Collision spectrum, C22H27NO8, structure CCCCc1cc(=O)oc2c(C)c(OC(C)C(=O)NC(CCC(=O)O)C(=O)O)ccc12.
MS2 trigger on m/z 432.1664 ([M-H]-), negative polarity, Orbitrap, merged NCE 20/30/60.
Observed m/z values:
strong (>30%): 231.1010
medium (5-30%): 432.1639 200.0549 188.0466
weak (<5%): 302.1376 160.0517 128.0343 230.1170
